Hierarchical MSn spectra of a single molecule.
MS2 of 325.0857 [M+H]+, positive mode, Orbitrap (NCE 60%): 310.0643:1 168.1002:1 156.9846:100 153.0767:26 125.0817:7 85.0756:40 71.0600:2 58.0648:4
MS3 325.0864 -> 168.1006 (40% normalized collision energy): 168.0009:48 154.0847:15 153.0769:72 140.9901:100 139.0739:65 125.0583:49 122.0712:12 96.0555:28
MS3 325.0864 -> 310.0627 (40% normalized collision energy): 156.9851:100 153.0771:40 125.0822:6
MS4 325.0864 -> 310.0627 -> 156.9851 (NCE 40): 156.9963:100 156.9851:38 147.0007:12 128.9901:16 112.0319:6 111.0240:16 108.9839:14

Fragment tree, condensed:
C14H15ClFN4O2+ -(C7H3ClFO)-> C7H12N4O+
C14H15ClFN4O2+ -(CH3)-> C13H12ClFN4O2+ -(C6H9N4O)-> C7H3ClFO+
Question: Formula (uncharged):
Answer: C14H14ClFN4O2
Question: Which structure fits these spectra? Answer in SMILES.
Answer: COc1ncc(NC(=O)c2ccc(F)cc2Cl)c(N(C)C)n1
